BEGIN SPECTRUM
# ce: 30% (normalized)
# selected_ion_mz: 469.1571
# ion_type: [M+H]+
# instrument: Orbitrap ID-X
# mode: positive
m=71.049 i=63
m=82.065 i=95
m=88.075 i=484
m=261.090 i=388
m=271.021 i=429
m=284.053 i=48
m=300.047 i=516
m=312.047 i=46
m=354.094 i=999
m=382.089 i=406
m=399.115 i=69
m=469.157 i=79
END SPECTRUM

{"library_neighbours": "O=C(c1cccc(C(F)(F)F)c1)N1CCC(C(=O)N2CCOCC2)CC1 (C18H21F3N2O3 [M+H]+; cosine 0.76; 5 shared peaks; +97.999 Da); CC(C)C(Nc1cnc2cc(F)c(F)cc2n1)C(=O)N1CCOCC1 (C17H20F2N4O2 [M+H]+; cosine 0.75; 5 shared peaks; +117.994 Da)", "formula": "C20H28N4O5S2", "smiles": "Cc1sc(-c2noc(C(C)C)n2)cc1S(=O)(=O)N1CCC(C(=O)N2CCOCC2)CC1"}
